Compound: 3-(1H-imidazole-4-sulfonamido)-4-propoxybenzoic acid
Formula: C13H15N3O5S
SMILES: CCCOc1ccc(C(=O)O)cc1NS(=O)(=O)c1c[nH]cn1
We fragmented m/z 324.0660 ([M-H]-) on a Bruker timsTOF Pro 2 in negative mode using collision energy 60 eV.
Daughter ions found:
abundant (> 30 %): 82.017 | less abundant (5–30 %): 65.013 [C3HN2-], 66.022 [C3H2N2-], 67.029 [C3H3N2-], 129.984, 130.991 [C3H3N2O2S-] | low abundance (≤ 5 %): 67.033, 91.020 [C6H3O-], 102.036, 107.037, 117.046, 122.027, 129.987, 130.996, 172.052
CCS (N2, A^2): 165.2
